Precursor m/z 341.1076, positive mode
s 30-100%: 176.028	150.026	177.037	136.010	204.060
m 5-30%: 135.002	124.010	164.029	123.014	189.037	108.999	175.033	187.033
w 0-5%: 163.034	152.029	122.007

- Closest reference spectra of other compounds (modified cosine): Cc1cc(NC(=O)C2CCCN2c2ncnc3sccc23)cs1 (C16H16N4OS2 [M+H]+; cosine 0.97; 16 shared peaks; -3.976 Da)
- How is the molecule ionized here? [M+H]+
- Candidate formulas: C11H21ClF4N2OS (+1.2 ppm), C17H22ClO3P (+2.4 ppm), C17H16N4O2S (+2.7 ppm), C14H22F2O3S2 (+7.3 ppm), C11H18ClF5N2O2 (+7.7 ppm); 90 CHNOPSFCl formulas within 10 ppm
- Deduce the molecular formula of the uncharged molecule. C17H16N4O2S
- Can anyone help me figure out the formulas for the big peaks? 204.060 C10H10N3S+; 187.033 C10H7N2S+; 176.028 C8H6N3S+; 175.033 C9H7N2S+; 164.029 C7H6N3S+; 163.034 C8H7N2S+; 136.010 C6H4N2S+; 135.002 C6H3N2S+
- Please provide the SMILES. O=C(Nc1ccccc1O)C1CCCN1c1ncnc2sccc12
- Name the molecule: N-(2-hydroxyphenyl)-1-{thieno[2,3-d]pyrimidin-4-yl}pyrrolidine-2-carboxamide
- Which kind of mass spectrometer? Bruker timsTOF Pro 2
- Which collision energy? 60 eV
- Collision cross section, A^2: 181.0
